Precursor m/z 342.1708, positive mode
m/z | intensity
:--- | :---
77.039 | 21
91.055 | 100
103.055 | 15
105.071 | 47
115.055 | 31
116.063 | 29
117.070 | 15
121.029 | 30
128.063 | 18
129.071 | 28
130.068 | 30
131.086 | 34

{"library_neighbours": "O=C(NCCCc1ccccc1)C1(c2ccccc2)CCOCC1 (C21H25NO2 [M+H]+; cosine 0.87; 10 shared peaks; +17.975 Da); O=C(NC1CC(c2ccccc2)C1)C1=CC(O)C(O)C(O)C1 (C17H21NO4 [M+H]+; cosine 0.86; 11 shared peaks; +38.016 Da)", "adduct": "[M+H]+", "formula": "C20H23NO4", "diagnostic_ions": "91.055 = benzyl/tropylium, 77.039 = phenyl", "smiles": "CC1c2ccccc2CCN1CC(O)COc1ccc(C(=O)O)cc1", "name": "4-[2-hydroxy-3-(1-methyl-1,2,3,4-tetrahydroisoquinolin-2-yl)propoxy]benzoic acid", "instrument": "Bruker timsTOF Pro 2", "collision_energy": "60 eV", "ccs": "187.0"}
